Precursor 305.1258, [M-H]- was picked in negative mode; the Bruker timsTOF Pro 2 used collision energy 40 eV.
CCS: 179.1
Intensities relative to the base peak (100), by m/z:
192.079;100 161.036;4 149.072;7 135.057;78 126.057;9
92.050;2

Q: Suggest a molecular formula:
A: C14H18N4O4
Q: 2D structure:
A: CCCC(=O)NCC(=O)Nc1cccc(C(=O)NC(N)=O)c1
Q: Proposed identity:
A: N-[({3-[(carbamoylamino)carbonyl]phenyl}carbamoyl)methyl]butanamide
